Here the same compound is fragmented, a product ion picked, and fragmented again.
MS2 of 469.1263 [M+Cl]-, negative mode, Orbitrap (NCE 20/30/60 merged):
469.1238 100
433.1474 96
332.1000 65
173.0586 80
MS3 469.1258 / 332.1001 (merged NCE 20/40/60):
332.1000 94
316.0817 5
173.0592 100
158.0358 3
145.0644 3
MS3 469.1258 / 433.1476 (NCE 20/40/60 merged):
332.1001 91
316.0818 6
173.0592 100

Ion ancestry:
C21H21ClF3N4O3-, minus ClH gives C21H20F3N4O3-
{"formula": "C21H21F3N4O3", "smiles": "Cc1nc2ccc(NCc3cccc(C(F)(F)F)c3)cc2n(CCNC(=O)CO)c1=O"}
